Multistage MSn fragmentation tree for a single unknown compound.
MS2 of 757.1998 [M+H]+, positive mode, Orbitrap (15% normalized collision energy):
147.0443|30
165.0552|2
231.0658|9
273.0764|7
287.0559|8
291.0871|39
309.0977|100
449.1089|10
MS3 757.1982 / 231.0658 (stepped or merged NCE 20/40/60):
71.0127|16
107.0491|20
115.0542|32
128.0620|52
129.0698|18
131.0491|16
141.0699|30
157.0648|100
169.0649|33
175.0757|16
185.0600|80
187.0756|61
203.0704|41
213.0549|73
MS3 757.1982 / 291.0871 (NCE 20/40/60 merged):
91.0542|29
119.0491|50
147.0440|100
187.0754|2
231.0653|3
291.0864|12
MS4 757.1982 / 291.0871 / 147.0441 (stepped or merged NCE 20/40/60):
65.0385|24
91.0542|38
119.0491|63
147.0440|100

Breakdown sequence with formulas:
C36H37O18+, minus C23H26O14 gives C13H11O4+
C36H37O18+, minus C21H22O12 gives C15H15O6+, minus C6H8O4 gives C9H7O2+
Molecular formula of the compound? C36H36O18. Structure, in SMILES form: O=C(C=Cc1ccc(O)cc1)OC1C(Oc2c(-c3ccc(O)cc3)oc3cc(OC4OC(CO)C(O)C(O)C4O)cc(O)c3c2=O)OC(CO)C(O)C1O. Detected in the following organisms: Ononis vaginalis, Allium victorialis.
